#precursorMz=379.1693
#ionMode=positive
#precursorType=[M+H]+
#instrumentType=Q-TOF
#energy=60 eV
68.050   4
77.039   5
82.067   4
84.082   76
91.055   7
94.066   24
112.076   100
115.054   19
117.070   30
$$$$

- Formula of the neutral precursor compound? C19H26N2O4S
- Canonical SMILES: CC(C)C(=O)N1CCC(C(=O)NC2CS(=O)(=O)Cc3ccccc32)CC1
